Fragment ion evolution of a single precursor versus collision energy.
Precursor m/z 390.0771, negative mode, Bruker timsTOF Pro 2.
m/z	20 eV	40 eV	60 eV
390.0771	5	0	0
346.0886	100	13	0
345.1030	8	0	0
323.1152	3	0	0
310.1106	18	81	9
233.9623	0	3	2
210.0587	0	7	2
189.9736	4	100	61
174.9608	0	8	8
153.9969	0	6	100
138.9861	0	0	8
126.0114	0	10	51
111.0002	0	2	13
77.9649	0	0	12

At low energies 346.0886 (C15H21ClNO4S-) dominates the spectrum; 153.9969 (C6H4NO2S-) does so at high energies.
Adduct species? [M-H]-. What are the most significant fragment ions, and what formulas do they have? 346.0886 C15H21ClNO4S-, 310.1106 C15H20NO4S-, 189.9736 C6H5ClNO2S-, 153.9969 C6H4NO2S-, 111.0002 C6H4Cl-, 77.9649 NO2S-. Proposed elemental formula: C16H22ClNO6S. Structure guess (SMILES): CC(C)(CNS(=O)(=O)c1ccc(C(=O)O)c(Cl)c1)C1(O)CCOCC1.
